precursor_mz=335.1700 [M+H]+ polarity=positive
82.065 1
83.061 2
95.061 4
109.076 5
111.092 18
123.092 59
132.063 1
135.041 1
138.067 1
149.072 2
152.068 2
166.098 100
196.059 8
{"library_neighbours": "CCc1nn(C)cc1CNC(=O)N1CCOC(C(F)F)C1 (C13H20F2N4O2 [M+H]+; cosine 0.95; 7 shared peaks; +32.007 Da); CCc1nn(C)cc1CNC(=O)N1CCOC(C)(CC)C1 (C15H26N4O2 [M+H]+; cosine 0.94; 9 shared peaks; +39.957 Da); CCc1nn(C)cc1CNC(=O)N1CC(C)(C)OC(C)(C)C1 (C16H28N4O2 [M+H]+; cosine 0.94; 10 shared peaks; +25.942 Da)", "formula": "C14H21F3N4O2", "fragments": "166.098 C8H12N3O+, 123.092 C7H11N2+, 111.092 C6H11N2+", "rdbe": "5", "smiles": "OC1(C(F)(F)F)CCN(C(=O)NCc2cn(C)nc2CC)CC1", "instrument": "Bruker timsTOF Pro 2", "collision_energy": "40 eV", "ccs": "180.1"}
